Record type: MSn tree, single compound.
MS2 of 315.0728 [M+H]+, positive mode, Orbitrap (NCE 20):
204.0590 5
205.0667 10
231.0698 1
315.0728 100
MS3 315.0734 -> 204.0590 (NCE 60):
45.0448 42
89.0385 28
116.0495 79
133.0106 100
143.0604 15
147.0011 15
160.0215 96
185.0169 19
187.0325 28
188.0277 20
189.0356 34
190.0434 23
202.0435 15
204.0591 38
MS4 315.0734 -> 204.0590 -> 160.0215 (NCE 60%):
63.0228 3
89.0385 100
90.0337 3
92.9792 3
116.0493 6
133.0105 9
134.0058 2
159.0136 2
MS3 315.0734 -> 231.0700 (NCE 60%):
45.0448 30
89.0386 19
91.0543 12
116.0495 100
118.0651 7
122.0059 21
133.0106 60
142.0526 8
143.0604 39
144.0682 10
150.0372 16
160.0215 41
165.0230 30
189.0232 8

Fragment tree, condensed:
C15H15N4S2+ -(C5H5NS)-> C10H10N3S+ -(CH4N2)-> C9H6NS+
C15H15N4S2+ -(C4H4S)-> C11H11N4S+
Q: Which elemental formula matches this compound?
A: C15H14N4S2
Q: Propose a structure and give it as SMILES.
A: C(=NNc1ncnc2sc3c(c12)CCCC3)c1cccs1
